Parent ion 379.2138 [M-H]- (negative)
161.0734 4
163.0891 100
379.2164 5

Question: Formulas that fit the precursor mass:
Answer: C22H28N4O2 (-0.4 ppm), C12H29FN10OS (-5.2 ppm), C19H38ClO3P (-9.6 ppm); 42 CHNOPSFCl formulas within 10 ppm
Question: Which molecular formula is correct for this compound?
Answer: C22H28N4O2
Question: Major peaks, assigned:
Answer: 163.0891 C9H11N2O-, 161.0734 C9H9N2O-
Question: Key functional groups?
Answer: amide; tertiary amine; aniline nitrogen; benzene ring
Question: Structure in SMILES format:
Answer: CC1CN(C)c2ccccc2CN1CC(=O)Nc1cccc(C(=O)N(C)C)c1
Question: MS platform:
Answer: Bruker timsTOF Pro 2
Question: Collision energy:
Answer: 40 eV
Question: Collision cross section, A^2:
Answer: 202.3
